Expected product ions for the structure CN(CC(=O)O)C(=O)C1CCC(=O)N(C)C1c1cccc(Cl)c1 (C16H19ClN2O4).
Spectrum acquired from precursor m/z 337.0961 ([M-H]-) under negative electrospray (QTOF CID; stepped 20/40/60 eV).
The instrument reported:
(337.0960; 100) C16H18ClN2O4-
(236.0844; 97) C13H15ClNO-
(293.1057; 39) C15H18ClN2O2-
(220.0527; 30) C12H11ClNO-
(88.0399; 21) C3H6NO2-
(191.0266; 10) C11H8ClO-
(248.0473; 7) C13H11ClNO2-
(250.0638; 5) C13H13ClNO2-
(194.0370; 5) C10H9ClNO-
(84.0451; 3) C4H6NO-
(108.0456; 2) C6H6NO-
